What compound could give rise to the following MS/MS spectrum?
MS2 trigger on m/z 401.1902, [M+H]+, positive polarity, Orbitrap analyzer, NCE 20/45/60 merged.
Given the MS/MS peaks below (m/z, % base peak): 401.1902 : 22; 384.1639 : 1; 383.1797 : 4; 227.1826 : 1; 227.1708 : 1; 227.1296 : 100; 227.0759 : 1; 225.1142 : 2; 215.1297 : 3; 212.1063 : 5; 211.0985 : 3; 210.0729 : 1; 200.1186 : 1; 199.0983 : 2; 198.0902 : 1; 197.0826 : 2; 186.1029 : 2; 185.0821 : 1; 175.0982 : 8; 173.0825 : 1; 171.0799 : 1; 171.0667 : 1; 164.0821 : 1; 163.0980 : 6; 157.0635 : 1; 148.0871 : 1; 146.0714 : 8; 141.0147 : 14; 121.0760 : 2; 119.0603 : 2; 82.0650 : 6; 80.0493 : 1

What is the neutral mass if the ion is [M+H]+? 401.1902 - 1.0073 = 400.1829 Da.
Taking C20H22F2N6O from the 56 candidates at 5 ppm (+1.5 ppm error, RDBE 12).
Product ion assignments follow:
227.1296 C13H15N4+, loss of C7H8F2N2O
175.0982 C9H11N4+, loss of C11H12F2N2O
163.0980 C8H11N4+, loss of C12H12F2N2O
146.0714 C8H8N3+, loss of C12H15F2N3O
141.0147 C7H3F2O+, loss of C13H20N6
Explained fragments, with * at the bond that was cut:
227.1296 *CC1(*)CCN(c2ncnc3[nH]cc(CC)c23)C1
163.0980 *N(*)c1ncnc2[nH]cc(CC)c12
146.0714 *c1ncnc2[nH]cc(CC)c12
141.0147 *C(=O)c1ccc(F)cc1F
To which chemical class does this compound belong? Benzenoids > Benzene and substituted derivatives > Benzoic acids and derivatives
Hence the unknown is c12c(CC)c[nH]c1ncnc2N1CCC(N)(CNC(=O)c2ccc(F)cc2F)C1, corresponding to C20H22F2N6O.
